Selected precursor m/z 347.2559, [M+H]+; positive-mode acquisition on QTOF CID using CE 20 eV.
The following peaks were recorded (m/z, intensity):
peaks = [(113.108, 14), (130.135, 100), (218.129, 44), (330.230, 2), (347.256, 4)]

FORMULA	C18H30N6O
SMILES	Cc1ccc(N2CCC(NC(=O)N3CCN(C)CC3CN)CC2)nc1
